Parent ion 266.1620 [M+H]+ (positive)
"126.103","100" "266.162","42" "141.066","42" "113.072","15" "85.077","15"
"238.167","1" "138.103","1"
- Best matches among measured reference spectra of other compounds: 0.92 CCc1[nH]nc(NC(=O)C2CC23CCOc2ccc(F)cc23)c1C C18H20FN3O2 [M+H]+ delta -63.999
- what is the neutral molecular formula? C12H19N5O2
- Exercise: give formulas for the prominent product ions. 141.066 C6H9N2O2+; 126.103 C6H12N3+; 113.072 C5H9N2O+; 85.077 C4H9N2+
- RDBE: 6
- Structure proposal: Cn1nc(CC)cc1NC(=O)CN1CCNCC1=O
- Instrument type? Bruker timsTOF Pro 2
- Which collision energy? 20 eV
- CCS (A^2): 162.1
